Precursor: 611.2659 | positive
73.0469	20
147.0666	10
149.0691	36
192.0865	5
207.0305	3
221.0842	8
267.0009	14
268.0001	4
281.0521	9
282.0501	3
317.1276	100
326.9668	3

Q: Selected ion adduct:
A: [2M+Na]+
Q: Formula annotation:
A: C15H19FN2O3
Q: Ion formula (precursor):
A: C30H38F2N4NaO6+
Q: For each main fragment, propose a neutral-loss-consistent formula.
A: 317.1276 C15H19FN2NaO3+; 149.0691 C6H10N2NaO+
Q: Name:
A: 1-[2-(5-fluoro-2-methylphenoxy)acetyl]piperidine-3-carboxamide
Q: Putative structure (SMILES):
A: Cc1ccc(F)cc1OCC(=O)N1CCCC(C(N)=O)C1
Q: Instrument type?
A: Bruker timsTOF Pro 2
Q: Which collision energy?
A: 60 eV
Q: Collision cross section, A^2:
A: 231.3
